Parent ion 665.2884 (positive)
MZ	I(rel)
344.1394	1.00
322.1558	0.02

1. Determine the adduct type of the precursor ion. [2M+Na]+
2. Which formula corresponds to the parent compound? C16H20FN3O3
3. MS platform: Bruker timsTOF Pro 2
4. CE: stepped 20/40/60 eV
5. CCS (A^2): 234.7
